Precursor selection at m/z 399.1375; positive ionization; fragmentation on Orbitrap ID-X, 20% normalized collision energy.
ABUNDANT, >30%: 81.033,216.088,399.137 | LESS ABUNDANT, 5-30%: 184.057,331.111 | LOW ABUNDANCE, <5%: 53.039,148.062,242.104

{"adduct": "[M+H]+", "neutral_mass": "398.1303", "candidate_formulas": "C19H16F2N6O2 (-0.1 ppm), C11H23N6O8P (-3.2 ppm), C10H24F2N4O8S (+4.9 ppm); 86 CHNOPSFCl formulas within 5 ppm", "formula": "C19H16F2N6O2", "fragments": "331.111 C15H13F2N6O+, 216.088 C10H10N5O+, 184.057 C9H8F2NO+, 81.033 C5H5O+", "smiles": "O=C(NCCn1ncc2c(NCc3ccco3)ncnc21)c1ccc(F)cc1F"}
